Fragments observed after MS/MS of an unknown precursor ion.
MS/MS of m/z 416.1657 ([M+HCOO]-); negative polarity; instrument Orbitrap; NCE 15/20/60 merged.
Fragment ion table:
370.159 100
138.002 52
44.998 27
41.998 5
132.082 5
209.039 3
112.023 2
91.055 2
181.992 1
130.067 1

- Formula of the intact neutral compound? C20H25N3O2S
- SMILES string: CCNC(=O)c1cc(NC(=O)N2CCCC2c2cccc(C)c2)c(C)s1
